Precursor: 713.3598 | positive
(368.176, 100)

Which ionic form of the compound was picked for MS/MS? [2M+Na]+. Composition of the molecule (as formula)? C19H24FN3O2. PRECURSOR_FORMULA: C38H48F2N6NaO4+. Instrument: Bruker timsTOF Pro 2. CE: 20 eV. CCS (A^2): 267.8.
